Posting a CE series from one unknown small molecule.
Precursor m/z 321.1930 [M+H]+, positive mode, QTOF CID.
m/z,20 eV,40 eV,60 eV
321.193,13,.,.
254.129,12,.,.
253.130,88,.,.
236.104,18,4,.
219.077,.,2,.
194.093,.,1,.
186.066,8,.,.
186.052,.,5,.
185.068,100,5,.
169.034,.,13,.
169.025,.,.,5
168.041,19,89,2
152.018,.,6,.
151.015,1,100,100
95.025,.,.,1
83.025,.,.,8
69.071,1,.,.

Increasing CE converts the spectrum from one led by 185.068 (C6H9N4O3+) to one led by 151.015 (C6H3N2O3+).
Which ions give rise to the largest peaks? 253.130 C11H17N4O3+; 236.104 C11H14N3O3+; 185.068 C6H9N4O3+; 168.041 C6H6N3O3+; 151.015 C6H3N2O3+
From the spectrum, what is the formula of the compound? C16H24N4O3
Proposed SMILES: Cn1nc(C(=O)NC2(C)CCC2)c(O)c1C(=O)NC1(C)CCC1
